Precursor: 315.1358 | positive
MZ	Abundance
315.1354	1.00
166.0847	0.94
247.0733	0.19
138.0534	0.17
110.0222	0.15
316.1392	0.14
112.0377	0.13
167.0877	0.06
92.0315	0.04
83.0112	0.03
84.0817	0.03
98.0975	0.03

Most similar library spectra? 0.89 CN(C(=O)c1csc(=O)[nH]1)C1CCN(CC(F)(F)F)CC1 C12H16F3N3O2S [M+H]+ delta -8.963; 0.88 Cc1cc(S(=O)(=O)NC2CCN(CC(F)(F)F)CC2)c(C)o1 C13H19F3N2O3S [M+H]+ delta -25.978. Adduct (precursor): [M+H]+. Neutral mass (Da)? 314.1276. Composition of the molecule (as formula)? C12H21F3N2O2S. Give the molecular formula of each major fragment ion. 247.0733 C7H14F3N2O2S+; 166.0847 C7H11F3N+; 138.0534 C5H7F3N+. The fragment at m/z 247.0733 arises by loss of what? C5H8. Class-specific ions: 84.0817 = tetrahydropyridinium (piperidine type). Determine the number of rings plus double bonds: 2. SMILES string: O=S(=O)(NC1CCCC1)C1CCCN(CC(F)(F)F)C1. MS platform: Bruker timsTOF Pro 2. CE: 20/40/60 eV combined. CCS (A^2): 168.2.
